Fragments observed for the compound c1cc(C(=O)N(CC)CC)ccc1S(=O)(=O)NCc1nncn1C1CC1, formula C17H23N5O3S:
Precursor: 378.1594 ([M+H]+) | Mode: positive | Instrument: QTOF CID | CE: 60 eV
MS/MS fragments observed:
moderate, 5-30%: m/z 77.0394; 78.0351; 104.0264; 104.0501; 118.0655; 119.0731; 120.0808; 122.0720; 133.0891; 148.1126; 177.1155
intense, above 30% of base peak: m/z 132.0452
